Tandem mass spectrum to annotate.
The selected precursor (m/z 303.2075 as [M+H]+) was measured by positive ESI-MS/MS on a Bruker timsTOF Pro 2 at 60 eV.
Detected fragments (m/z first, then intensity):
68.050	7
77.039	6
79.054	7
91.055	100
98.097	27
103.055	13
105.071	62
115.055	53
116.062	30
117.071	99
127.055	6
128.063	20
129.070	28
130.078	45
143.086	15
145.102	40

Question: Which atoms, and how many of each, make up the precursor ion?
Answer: C18H27N2O2+
Question: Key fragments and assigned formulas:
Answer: 145.102 C11H13+, 130.078 C10H10+, 129.070 C10H9+, 117.071 C9H9+, 116.062 C9H8+, 115.055 C9H7+, 105.071 C8H9+, 91.055 C7H7+
Question: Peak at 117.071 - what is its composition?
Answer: C9H9+
Question: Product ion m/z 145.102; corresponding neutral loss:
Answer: C7H14N2O2
Question: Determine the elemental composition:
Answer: C18H26N2O2
Question: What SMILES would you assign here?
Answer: CC(O)C1CCN(C(=O)NC2CCCCc3ccccc32)C1
